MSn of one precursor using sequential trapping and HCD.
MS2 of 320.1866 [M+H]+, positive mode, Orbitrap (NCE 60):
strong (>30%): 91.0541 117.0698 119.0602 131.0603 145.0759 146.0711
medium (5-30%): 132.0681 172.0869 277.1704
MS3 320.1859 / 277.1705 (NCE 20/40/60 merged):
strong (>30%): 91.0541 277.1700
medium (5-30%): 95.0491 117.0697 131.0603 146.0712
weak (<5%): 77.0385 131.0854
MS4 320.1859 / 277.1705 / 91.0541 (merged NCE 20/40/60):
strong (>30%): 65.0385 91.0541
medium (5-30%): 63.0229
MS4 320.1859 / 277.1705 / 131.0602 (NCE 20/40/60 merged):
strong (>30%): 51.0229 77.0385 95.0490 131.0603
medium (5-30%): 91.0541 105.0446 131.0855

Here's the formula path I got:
C19H22N5+, minus HN3 gives C19H21N2+, minus C12H14N2 gives C7H7+
formula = C19H21N5
smiles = n1nc(N2CCC(Cc3ccccc3)CC2)n(-c2ccccc2)n1
